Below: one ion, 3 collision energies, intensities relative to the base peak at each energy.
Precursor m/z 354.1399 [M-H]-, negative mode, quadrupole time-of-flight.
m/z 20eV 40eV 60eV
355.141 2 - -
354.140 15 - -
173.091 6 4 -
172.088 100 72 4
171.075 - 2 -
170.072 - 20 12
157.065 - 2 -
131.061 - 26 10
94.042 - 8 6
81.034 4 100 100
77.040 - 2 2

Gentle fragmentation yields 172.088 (C10H10N3-) as the main ion, while stronger fragmentation makes 81.034 (C5H5O-) the main ion.
{"fragments": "172.088 C10H10N3-; 170.072 C10H8N3-; 81.034 C5H5O-", "formula": "C18H21N5OS", "smiles": "CCC(C)(NC(=O)Nc1ccnn1Cc1ccccc1)c1nccs1", "name": "3-(1-benzyl-1H-pyrazol-5-yl)-1-[2-(1,3-thiazol-2-yl)butan-2-yl]urea"}
